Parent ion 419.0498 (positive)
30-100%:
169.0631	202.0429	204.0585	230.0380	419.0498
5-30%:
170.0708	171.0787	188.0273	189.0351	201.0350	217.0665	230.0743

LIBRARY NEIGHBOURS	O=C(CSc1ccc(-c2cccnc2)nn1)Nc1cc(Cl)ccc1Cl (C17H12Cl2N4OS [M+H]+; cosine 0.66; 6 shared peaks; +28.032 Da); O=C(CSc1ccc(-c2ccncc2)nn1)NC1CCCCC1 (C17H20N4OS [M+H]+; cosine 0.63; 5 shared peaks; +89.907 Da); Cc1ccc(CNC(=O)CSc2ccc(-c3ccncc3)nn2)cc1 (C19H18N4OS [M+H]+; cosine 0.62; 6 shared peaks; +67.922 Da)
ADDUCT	[M+H]+
CANDIDATE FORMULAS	C19H16Cl2N4OS (+0.8 ppm), C12H18O14S (+1.9 ppm), C15H8F2N8O3S (+4.1 ppm), C16H13ClF6O4 (+4.5 ppm); 159 CHNOPSFCl formulas within 5 ppm
FORMULA	C19H16Cl2N4OS
GROUPS	amide, nitrile, thioether, benzene ring, pyridine, piperidine, aryl chloride
SMILES	N#Cc1cc2c(nc1SCC(=O)Nc1cc(Cl)ccc1Cl)C1CCN2CC1
INSTRUMENT	Orbitrap ID-X
COLLISION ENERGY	merged NCE 20/45/60
